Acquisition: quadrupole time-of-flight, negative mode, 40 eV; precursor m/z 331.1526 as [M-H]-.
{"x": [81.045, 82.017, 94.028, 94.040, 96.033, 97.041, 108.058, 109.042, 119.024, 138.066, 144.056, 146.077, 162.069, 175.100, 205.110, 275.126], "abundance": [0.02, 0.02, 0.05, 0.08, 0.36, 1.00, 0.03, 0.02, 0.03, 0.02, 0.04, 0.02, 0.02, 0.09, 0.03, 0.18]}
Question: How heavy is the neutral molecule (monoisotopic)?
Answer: 332.1597
Question: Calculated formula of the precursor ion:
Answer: C15H19N6O3-
Question: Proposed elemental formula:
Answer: C15H20N6O3
Question: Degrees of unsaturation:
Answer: 9
Question: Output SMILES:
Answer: Cc1cc(NC(=O)CN2CCOC(CNc3cccnn3)C2)no1
Question: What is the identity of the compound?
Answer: N-(5-methyl-1,2-oxazol-3-yl)-2-(2-{[(pyridazin-3-yl)amino]methyl}morpholin-4-yl)acetamide
